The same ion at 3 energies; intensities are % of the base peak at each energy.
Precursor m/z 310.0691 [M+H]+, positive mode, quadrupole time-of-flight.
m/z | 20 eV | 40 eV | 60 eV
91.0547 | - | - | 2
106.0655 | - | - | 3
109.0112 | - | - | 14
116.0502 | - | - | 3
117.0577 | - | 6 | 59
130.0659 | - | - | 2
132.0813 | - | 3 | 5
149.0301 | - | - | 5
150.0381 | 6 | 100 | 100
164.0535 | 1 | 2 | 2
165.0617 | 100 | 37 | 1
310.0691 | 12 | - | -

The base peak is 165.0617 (C9H11NS+) when the collision energy is low and 150.0381 (C8H8NS+) when it is high.
FRAGMENTS: 165.0617 C9H11NS+; 150.0381 C8H8NS+; 117.0577 C8H7N+; 109.0112 C6H5S+
FORMULA: C13H15N3O2S2
NAME: 3-methyl-4-[(2-methyl-1H-imidazol-5-yl)sulfonyl]-3,4-dihydro-2H-1,4-benzothiazine
SMILES: Cc1ncc(S(=O)(=O)N2c3ccccc3SCC2C)[nH]1
